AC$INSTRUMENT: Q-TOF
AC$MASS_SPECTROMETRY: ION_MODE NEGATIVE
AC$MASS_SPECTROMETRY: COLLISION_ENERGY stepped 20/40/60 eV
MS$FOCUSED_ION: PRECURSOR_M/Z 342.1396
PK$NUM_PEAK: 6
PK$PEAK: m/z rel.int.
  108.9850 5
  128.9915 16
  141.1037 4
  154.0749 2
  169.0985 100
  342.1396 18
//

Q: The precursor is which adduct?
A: [M-H]-
Q: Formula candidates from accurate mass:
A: C17H27ClNO2P (+0.2 ppm), C16H23ClFN3O2 (+1.7 ppm), C15H23FN3O3P (+2.2 ppm), C16H26ClN3OS (-4.8 ppm), C10H26N5O4PS (+7.5 ppm); 48 CHNOPSFCl formulas within 10 ppm
Q: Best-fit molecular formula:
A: C16H23ClFN3O2
Q: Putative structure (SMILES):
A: CCC(C)NC(=O)C(C)NC(=O)N(C)Cc1ccc(Cl)c(F)c1
